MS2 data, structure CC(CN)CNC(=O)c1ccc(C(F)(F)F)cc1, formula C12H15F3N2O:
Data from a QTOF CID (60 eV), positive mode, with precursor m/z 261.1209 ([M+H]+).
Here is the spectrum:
145.027 100 C7H4F3+
173.024 11
95.030 10
125.021 4
75.023 2 C6H3+
Ion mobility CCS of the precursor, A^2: 162.0
